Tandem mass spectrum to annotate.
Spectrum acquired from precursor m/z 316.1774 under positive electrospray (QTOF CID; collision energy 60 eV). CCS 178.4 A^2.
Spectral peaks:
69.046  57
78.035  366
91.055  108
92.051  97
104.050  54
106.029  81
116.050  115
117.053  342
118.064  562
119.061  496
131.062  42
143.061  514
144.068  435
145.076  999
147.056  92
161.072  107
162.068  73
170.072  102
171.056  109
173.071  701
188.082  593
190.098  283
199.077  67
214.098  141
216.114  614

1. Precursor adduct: [M+H]+
2. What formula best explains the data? C16H21N5O2
3. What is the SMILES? CCNC(=O)c1ccc(N2CC(OC)CC2c2ncc[nH]2)nc1
